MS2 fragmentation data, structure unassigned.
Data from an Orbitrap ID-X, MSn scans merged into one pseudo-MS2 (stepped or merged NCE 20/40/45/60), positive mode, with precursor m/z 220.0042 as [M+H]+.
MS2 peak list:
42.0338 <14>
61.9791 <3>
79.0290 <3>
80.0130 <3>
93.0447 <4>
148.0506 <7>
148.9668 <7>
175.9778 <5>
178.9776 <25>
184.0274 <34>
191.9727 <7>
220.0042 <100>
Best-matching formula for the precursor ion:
C7H8Cl2N3O+
Which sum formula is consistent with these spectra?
C7H7Cl2N3O
Library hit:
5,8-DICHLORO-3,4-DIHYDRO-4-METHYL-2H-PYRIDAZINO[4,5-B][1,4]OXAZINE
Structure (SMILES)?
CN1CCOc2c(Cl)nnc(Cl)c21
